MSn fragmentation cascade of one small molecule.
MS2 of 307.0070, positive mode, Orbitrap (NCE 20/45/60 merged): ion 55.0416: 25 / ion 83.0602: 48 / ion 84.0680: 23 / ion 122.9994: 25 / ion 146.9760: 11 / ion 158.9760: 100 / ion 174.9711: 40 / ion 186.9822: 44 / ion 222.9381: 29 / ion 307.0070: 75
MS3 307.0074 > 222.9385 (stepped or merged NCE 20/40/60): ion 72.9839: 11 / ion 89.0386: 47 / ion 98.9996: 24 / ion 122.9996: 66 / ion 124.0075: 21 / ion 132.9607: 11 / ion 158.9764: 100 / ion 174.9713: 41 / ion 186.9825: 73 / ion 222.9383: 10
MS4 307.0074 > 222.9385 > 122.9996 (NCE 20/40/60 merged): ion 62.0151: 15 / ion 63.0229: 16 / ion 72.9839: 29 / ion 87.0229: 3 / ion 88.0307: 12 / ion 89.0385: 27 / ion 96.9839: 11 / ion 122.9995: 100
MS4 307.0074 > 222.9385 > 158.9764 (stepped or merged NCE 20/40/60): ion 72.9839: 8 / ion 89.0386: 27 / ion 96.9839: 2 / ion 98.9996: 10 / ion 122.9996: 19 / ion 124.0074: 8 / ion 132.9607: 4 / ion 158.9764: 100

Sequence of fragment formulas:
C11H13Cl2N2O2S+ -(C4H8N2)-> C7H5Cl2O2S+ -(ClHO2S)-> C7H4Cl+
C11H13Cl2N2O2S+ -(C4H8N2)-> C7H5Cl2O2S+ -(O2S)-> C7H5Cl2+
ADDUCT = [M+H]+
FORMULA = C11H12Cl2N2O2S
SMILES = CC1=NCCN1S(=O)(=O)c1cc(C)c(Cl)cc1Cl
NAME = 1-[(2,4-dichloro-5-methylphenyl)sulfonyl]-2-methyl-4,5-dihydro-1H-imidazole
